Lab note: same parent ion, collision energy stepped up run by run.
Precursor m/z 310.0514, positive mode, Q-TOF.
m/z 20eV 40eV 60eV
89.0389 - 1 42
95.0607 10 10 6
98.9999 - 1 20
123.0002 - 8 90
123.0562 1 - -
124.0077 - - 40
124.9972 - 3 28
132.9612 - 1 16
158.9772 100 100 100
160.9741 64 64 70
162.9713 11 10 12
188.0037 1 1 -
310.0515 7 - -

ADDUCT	[M+H]+
FRAGMENTS	158.9772 C7H5Cl2+; 124.0077 C7H5Cl+; 123.0002 C7H4Cl+; 89.0389 C7H5+
FORMULA	C14H13Cl2N3O
SMILES	Cc1cnc(C(=O)N(C)Cc2ccc(Cl)c(Cl)c2)cn1
